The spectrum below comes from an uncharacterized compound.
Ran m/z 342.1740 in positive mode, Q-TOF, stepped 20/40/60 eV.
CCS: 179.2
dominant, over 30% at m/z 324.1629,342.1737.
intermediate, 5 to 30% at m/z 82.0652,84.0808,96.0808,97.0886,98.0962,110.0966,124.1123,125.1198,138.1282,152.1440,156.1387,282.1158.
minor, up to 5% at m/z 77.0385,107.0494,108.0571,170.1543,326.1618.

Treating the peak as [M+H]+ leaves a neutral of 342.1740 - 1.0073 = 341.1667 Da.
Taking C17H27NO4S from the 38 candidates at 10 ppm (+1.9 ppm error, RDBE 5).
Fragment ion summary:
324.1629 C17H26NO3S+, loss of water (H2O)
282.1158 C14H20NO3S+, loss of C3H8O
156.1387 C9H18NO+, loss of C8H10O3S
152.1440 C10H18N+, loss of C7H10O4S
138.1282 C9H16N+, loss of C8H12O4S
124.1123 C8H14N+, loss of C9H14O4S
110.0966 C7H12N+, loss of C10H16O4S
97.0886 C6H11N+, loss of C11H17O4S
96.0808 C6H10N+, loss of C11H18O4S
Annotation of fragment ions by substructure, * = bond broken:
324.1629 *C(CC)C1CCCCN1CCS(=O)(=O)c1cccc(OC)c1
282.1158 *C1CCCCN1CCS(=O)(=O)c1cccc(OC)c1
156.1387 *CN1CCCCC1C(O)CC
152.1440 *CCN1CCCCC1C(*)CC
We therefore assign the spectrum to CCC(O)C1CCCCN1CCS(=O)(=O)c1cccc(OC)c1, a compound of formula C17H27NO4S.
